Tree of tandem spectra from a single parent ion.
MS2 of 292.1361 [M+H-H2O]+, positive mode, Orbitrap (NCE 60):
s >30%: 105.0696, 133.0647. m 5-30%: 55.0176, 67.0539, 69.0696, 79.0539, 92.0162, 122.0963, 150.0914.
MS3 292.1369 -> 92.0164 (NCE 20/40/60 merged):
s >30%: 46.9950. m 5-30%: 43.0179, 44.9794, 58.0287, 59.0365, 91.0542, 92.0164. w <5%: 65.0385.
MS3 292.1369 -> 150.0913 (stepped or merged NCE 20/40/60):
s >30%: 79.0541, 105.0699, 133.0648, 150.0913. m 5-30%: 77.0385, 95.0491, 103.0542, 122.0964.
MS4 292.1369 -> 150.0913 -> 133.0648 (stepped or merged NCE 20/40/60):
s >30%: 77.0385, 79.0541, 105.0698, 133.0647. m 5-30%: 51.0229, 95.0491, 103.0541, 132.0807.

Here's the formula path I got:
C16H22NO2S+ -(C14H16O)-> C2H6NOS+
C16H22NO2S+ -(C7H10OS)-> C9H12NO+ -(H3N)-> C9H9O+
{"formula": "C16H23NO3S", "smiles": "O=C(CSC1CCCC1)NCC1(O)CCCc2occc21", "name": "2-(cyclopentylsulfanyl)-N-[(4-hydroxy-4,5,6,7-tetrahydro-1-benzofuran-4-yl)methyl]acetamide"}
